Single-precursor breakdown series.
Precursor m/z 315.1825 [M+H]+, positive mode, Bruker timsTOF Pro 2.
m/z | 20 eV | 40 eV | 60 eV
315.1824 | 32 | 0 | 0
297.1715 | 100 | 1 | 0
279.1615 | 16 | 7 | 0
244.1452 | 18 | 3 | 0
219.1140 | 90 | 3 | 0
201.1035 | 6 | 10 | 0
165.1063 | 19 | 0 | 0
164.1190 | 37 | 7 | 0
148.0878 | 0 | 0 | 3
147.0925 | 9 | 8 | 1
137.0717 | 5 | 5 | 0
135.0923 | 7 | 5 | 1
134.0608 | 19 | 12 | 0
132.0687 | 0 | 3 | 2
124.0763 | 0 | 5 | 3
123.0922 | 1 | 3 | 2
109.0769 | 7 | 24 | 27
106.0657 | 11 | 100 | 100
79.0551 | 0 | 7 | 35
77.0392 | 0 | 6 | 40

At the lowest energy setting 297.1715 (C17H21N4O+) is the base peak; at the highest, 106.0657 (C7H8N+) is.
Determine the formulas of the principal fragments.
297.1715 C17H21N4O+, 279.1615 C17H19N4+, 219.1140 C12H15N2O2+, 164.1190 C9H14N3+, 134.0608 C8H8NO+, 109.0769 C6H9N2+, 106.0657 C7H8N+, 77.0392 C6H5+
State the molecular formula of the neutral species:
C17H22N4O2
Predicted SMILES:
Cc1cnc(C(=O)NC2CCOC2c2cn(C)nc2C)cc1C
